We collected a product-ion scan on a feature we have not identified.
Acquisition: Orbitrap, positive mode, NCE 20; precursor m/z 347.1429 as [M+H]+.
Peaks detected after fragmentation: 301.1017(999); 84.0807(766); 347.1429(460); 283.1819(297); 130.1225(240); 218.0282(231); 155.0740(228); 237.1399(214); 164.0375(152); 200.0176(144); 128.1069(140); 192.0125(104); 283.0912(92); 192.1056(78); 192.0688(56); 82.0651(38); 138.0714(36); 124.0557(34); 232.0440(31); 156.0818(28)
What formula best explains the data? C15H23FN2O4S
Propose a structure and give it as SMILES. CCOC1CCCN(S(=O)(=O)c2cc(F)ccc2NCCO)C1
